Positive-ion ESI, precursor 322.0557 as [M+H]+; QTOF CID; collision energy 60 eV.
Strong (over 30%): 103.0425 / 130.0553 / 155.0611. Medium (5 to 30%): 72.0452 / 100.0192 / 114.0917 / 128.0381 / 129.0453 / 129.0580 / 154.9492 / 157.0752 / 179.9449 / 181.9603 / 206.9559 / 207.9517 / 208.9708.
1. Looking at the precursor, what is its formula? C14H17BrN3O+
2. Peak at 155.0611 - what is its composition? C10H7N2+
3. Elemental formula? C14H16BrN3O
4. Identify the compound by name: 1-(4-bromo-2-cyanophenyl)-N-propylazetidine-3-carboxamide
5. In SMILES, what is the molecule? C(C)CNC(=O)C1CN(c2ccc(Br)cc2C#N)C1
